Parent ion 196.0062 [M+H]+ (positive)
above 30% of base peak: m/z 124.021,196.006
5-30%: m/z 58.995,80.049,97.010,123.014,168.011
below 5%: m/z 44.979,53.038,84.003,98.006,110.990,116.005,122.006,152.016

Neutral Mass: 194.9990
Candidate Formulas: C8H5NO3S (-0.5 ppm), C6H7F2NS2 (+0.6 ppm)
Formula: C8H5NO3S
Smiles: O=C(O)c1cnc(-c2ccoc2)s1
Name: 2-(furan-3-yl)-1,3-thiazole-5-carboxylic acid
Instrument: Orbitrap ID-X
Collision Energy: stepped or merged NCE 20/45/60
